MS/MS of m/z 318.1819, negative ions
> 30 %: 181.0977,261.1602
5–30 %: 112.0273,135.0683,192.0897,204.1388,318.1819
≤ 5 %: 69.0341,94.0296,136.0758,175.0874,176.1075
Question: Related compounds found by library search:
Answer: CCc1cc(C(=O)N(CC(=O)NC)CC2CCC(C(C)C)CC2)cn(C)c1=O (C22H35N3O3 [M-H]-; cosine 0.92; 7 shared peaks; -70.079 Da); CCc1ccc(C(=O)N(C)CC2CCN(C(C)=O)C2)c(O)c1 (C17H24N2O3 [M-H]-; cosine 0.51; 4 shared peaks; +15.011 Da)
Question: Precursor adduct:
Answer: [M-H]-
Question: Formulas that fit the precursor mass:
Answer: C17H25N3O3 (-1.3 ppm), C12H25F4N3O2 (+2.8 ppm), C10H25N9OS (-3.4 ppm), C10H22FN9O2 (+3.5 ppm), C14H26FN3O4 (-4.9 ppm); 9 CHNOPSFCl formulas within 5 ppm
Question: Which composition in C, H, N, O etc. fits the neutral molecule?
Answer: C17H25N3O3
Question: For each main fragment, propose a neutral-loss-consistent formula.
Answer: 261.1602 C15H21N2O2-, 192.0897 C10H12N2O2-, 181.0977 C9H13N2O2-, 135.0683 C8H9NO-, 112.0273 C4H4N2O2-
Question: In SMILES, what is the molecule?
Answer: CCc1cc(C(=O)N(CC(=O)NC)CC2CCC2)cn(C)c1=O
Question: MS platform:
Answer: Orbitrap ID-X
Question: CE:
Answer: stepped or merged NCE 15/20/60
